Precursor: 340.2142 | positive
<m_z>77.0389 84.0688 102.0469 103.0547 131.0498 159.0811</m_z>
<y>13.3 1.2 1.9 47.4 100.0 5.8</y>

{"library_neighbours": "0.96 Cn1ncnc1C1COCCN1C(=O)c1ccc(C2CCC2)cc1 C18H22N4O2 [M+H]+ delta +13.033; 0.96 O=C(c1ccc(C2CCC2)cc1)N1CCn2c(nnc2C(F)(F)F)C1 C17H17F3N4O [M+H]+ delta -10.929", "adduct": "[M+H]+", "formula": "C19H25N5O", "precursor_ion": "C19H26N5O+", "smiles": "Cc1nc(CN2CCN(C(=O)c3ccc(C4CCC4)cc3)CC2)n[nH]1", "instrument": "Bruker timsTOF Pro 2", "collision_energy": "60 eV", "ccs": "195.7"}
